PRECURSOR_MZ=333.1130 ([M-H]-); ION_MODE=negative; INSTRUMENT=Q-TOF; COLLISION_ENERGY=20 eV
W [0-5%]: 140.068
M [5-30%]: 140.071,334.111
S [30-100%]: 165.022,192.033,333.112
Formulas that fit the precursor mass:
C11H16F2N6O4 (+0.5 ppm), C16H19ClN4O2 (+1.9 ppm), C22H19FS (+3.4 ppm), C15H23ClO6 (+5.9 ppm), C13H22F4O3S (-6.9 ppm); 75 CHNOPSFCl formulas within 10 ppm
What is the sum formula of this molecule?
C16H19ClN4O2
Can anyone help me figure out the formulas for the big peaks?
192.033 C9H7ClN3-, 140.071 C7H10NO2-, 140.068 C5H8N4O-
Precursor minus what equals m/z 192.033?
C7H11NO2
Proposed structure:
O=C(Nc1cnn(-c2ccccc2Cl)c1)NC1CCC(O)CC1
